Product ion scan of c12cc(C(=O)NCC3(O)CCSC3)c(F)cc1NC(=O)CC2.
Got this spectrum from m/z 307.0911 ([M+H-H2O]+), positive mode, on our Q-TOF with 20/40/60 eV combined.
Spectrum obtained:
99.026=100 "C5H7S+",101.024=4,135.048=12,136.055=14 "C8H7FN+",150.036=10 "C8H5FNO+",164.051=5 "C9H7FNO+",192.045=77 "C10H7FNO2+",307.092=37 "C15H16FN2O2S+"
CCS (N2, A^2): 171.8
